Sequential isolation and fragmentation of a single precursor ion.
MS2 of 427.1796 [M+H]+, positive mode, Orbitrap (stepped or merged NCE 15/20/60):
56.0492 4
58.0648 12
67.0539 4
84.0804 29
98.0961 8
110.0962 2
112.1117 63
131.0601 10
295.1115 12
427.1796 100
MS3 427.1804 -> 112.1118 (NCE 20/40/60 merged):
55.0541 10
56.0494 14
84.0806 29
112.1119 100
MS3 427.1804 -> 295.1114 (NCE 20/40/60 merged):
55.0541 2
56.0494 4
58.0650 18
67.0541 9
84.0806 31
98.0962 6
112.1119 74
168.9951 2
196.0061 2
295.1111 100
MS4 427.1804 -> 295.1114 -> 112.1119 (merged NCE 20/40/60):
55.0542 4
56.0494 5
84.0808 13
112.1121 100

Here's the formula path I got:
C22H27N4O3S+ -(C15H13N3O3S)-> C7H14N+
FORMULA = C22H26N4O3S
SMILES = CCN1CCCC1CNS(=O)(=O)c1ccccc1-c1nc(-c2ccc(C)cc2)no1
NAME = N-[(1-ETHYLPYRROLIDIN-2-YL)METHYL]-2-[3-(4-METHYLPHENYL)-1,2,4-OXADIAZOL-5-YL]BENZENE-1-SULFONAMIDE
